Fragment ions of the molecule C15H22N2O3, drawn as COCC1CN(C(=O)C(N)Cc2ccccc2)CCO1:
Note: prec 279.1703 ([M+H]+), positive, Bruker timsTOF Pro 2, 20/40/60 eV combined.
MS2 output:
120.0817;100,132.1029;53,103.0549;29,279.1710;12,77.0393;8,100.0764;5,91.0548;5,93.0704;4
Ion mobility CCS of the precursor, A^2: 167.5
